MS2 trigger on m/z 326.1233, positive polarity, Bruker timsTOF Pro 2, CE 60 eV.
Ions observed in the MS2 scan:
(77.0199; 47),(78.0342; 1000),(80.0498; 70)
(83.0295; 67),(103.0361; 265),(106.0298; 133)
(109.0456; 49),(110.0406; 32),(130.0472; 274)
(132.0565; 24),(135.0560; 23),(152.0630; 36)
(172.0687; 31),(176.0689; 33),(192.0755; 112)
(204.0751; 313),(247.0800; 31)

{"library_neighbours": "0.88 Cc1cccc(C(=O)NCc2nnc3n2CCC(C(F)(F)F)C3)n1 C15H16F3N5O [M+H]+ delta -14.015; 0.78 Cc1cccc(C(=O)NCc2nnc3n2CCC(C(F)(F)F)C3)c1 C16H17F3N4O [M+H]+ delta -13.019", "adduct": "[M+H]+", "candidate_formulas": "C14H14F3N5O (+3.0 ppm), C8H16F5N5O3 (-4.0 ppm), C14H20ClN5S (+9.9 ppm); 45 CHNOPSFCl formulas within 10 ppm", "formula": "C14H14F3N5O", "precursor_ion": "C14H15F3N5O+", "fragments": "204.0751 C8H9F3N3+; 103.0361 C5H5F2+; 78.0342 C5H4N+", "smiles": "O=C(NCc1nnc2n1CC(C(F)(F)F)CC2)c1ccccn1"}
